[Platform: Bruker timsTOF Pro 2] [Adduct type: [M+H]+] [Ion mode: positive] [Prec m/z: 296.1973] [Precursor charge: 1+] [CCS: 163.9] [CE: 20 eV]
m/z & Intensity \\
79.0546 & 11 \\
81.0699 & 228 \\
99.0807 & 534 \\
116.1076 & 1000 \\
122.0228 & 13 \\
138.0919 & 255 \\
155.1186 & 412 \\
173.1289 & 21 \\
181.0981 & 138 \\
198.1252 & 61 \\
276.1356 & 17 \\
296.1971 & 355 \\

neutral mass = 295.1896
formula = C15H25N3O3
smiles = Cc1noc(C)c1C(C)CNC(=O)NC1CCCOCC1
